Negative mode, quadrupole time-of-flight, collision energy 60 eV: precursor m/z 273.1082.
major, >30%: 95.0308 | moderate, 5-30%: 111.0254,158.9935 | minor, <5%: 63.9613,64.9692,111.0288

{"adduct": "[M-H]-", "formula": "C12H19FN2O2S", "smiles": "CCC(N)(CC)CNS(=O)(=O)c1ccc(F)cc1", "name": "N-(2-amino-2-ethylbutyl)-4-fluorobenzene-1-sulfonamide"}
